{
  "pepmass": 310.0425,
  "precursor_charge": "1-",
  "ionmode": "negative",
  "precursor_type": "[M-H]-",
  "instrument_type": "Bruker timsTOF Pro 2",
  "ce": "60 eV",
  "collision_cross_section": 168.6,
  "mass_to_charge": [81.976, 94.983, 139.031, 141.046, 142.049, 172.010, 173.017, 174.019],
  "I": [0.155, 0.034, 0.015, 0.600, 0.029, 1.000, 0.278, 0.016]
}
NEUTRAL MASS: 311.0495
CANDIDATE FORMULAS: C13H14ClN3O2S (+0.8 ppm), C10H12ClF6NO (-4.5 ppm), C14H15ClNO3P (+6.3 ppm), C9H18N3O3PS2 (-9.5 ppm); 69 CHNOPSFCl formulas within 10 ppm
FORMULA: C13H14ClN3O2S
SMILES: CC(CO)NC(=O)Nc1cccnc1-c1ccc(Cl)s1
NAME: 1-[2-(5-chlorothiophen-2-yl)pyridin-3-yl]-3-[(2S)-1-hydroxypropan-2-yl]urea
